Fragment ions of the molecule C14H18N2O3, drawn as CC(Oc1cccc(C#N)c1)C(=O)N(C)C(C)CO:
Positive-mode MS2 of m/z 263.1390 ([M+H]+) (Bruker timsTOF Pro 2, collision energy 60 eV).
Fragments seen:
Peak|Peak m/z|Rel. Int.|ion
1|72.0814|14|C4H10N+
2|74.0158|9|C6H2+
3|75.0235|27|C6H3+
4|88.0763|14|C4H10NO+
5|89.0388|10|C7H5+
6|91.0548|37|C7H7+
7|101.0394|8|C8H5+
8|102.0344|100|C7H4N+
9|116.0495|25|C8H6N+
10|117.0575|17|C8H7N+
11|118.0652|6|C8H8N+
12|130.0401|16|C9H6O+
